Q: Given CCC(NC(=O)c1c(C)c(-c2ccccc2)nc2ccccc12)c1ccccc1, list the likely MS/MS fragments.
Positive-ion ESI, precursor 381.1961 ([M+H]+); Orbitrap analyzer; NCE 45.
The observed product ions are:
217.0892  3; 218.0969  6; 219.1046  3; 220.1125  12; 246.0918  7; 263.1182  100; 381.1971  11
